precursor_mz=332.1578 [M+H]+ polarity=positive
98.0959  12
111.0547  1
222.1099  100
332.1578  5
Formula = C15H20F3N3O2
Groups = amide; piperidine; trifluoromethyl
Smiles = FC(F)(F)CCC(=O)N1CCC(COc2ccc(C)nn2)CC1
Instrument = Orbitrap ID-X
Collision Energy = NCE 15
